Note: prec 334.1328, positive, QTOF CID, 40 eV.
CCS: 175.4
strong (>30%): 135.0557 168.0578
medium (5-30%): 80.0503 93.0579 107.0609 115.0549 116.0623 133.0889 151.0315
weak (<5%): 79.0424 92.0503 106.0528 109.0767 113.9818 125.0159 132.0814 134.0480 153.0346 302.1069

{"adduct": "[M+H]+", "fragments": "168.0578 C9H11ClN+; 151.0315 C9H8Cl+; 135.0557 C7H7N2O+; 116.0623 C9H8+; 115.0549 C9H7+; 107.0609 C6H7N2+; 93.0579 C6H7N+; 80.0503 C5H6N+", "formula": "C17H20ClN3O2", "rdbe": "9", "smiles": "COC(c1ccc(Cl)cc1)C(C)NC(=O)NCc1ccncc1"}
